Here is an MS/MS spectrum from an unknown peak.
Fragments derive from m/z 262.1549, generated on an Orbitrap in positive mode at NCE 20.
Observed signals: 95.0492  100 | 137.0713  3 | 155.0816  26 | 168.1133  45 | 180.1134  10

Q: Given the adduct [M+H]+, what is the neutral mass? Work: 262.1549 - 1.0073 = 261.1476 Da.
5 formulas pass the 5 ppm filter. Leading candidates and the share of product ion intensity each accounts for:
C14H19N3O2 -0.4 ppm, 100%
C7H19N9S -3.0 ppm, 14%
C11H20FN3O3 -4.8 ppm, 93%
Chosen: C14H19N3O2. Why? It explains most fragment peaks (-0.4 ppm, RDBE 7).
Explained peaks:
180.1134 C9H14N3O+, loss of C5H6O
168.1133 C8H14N3O+, loss of C6H6O
95.0492 C6H7O+, loss of C8H13N3O
In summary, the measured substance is Cc1ccc(CN(C)C(=O)c2cc(C(C)C)[nH]n2)o1, of composition C14H19N3O2.
